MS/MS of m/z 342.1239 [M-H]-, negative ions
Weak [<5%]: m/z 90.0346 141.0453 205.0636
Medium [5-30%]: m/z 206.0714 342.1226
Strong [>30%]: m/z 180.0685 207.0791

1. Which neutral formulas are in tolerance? C13H21N5O4S (-0.7 ppm), C21H17N3O2 (-2.6 ppm), C12H25NO8S (+3.2 ppm), C10H22FN5O5S (-4.1 ppm); 29 CHNOPSFCl formulas within 5 ppm
2. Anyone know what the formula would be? C21H17N3O2
3. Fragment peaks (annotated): 207.0791 C13H9N3-; 206.0714 C13H8N3-
4. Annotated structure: c1cc(NCc2ccc3c(c2)OCO3)cc(-c2nc3ccccc3[nH]2)c1
5. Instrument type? Orbitrap ID-X, MSn scans merged into one pseudo-MS2
6. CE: stepped or merged NCE 20/40/45/60
